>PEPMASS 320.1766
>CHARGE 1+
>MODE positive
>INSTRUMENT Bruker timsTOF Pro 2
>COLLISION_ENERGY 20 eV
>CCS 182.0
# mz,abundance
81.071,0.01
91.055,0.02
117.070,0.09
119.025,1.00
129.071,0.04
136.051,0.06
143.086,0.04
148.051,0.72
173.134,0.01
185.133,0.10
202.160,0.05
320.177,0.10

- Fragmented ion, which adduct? [M+H]+
- Elemental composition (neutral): C20H21N3O
- Identify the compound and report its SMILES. N#Cc1cc(C(=O)N2CC3(CCCCC3)C2c2ccccc2)c[nH]1
